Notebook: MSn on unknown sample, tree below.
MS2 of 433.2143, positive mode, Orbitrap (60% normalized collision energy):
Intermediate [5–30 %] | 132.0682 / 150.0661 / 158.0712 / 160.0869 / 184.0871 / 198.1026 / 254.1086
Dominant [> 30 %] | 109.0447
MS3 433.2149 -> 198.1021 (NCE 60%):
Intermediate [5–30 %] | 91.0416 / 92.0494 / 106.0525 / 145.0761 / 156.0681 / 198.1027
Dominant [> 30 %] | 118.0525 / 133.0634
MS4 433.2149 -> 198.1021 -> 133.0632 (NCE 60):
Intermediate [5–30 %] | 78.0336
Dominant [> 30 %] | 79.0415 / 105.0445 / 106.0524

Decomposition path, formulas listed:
C24H26FN6O+ -(C12H14FN3O)-> C12H12N3+ -(C5H5)-> C7H7N3+
{"adduct": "[M+H]+", "formula": "C24H25FN6O", "name": "Mizolastine", "smiles": "CN(c1nccc(=O)[nH]1)C1CCN(c2nc3ccccc3n2Cc2ccc(F)cc2)CC1"}
